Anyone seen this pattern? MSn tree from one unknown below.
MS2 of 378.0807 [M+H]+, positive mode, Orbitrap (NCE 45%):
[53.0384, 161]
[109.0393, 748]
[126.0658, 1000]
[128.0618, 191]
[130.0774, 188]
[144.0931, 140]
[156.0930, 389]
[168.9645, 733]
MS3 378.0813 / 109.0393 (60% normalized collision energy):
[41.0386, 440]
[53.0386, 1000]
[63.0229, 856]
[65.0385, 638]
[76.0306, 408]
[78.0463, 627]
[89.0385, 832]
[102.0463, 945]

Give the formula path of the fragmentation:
C17H21BrN3O2+, minus C12H16BrNO gives C5H5N2O+
Formula	C17H20BrN3O2
Smiles	c1ccc(Br)cc1C1(CNc2nnc(C3CC3)o2)CCOCC1
